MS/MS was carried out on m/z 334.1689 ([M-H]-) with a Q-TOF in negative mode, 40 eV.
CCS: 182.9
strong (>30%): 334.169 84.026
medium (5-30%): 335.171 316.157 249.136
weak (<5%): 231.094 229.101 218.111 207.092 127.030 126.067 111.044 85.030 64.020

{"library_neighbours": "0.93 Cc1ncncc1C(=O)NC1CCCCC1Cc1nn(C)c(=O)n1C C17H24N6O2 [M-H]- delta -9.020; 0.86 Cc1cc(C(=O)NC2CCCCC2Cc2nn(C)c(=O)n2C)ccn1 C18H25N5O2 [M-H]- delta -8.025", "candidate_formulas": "C16H22FN5O2 (+1.3 ppm), C15H29NO5S (-1.4 ppm), C14H21F4N5 (+8.6 ppm), C13H26FN5O2S (-8.8 ppm); 26 CHNOPSFCl formulas within 10 ppm", "formula": "C16H22FN5O2", "fragments": "316.157 C16H19FN5O-, 249.136 C12H17N4O2-, 126.067 C5H8N3O-, 84.026 C4H3FN-", "neutral_losses": "H2O (water) to 316.157", "rdbe": "8", "smiles": "Cn1nc(CC2CCCCC2NC(=O)c2cc(F)c[nH]2)n(C)c1=O"}
